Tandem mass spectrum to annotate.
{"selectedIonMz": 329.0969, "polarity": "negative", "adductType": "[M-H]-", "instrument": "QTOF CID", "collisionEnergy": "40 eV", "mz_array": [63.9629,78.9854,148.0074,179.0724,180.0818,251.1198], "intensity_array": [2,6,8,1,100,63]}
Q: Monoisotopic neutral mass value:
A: 330.1038
Q: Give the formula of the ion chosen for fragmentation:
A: C17H17N2O3S-
Q: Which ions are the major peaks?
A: 251.1198 C16H15N2O-, 180.0818 C13H10N-, 148.0074 C4H6NO3S-
Q: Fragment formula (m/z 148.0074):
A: C4H6NO3S-
Q: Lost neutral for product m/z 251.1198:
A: CH2O2S
Q: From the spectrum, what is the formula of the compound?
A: C17H18N2O3S
Q: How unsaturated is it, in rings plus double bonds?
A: 10
Q: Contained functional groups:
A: amide, sulfonamide, benzene ring
Q: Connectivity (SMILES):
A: c12ccccc1-c1ccc(NC(=O)CN(C)S(C)(=O)=O)cc1C2
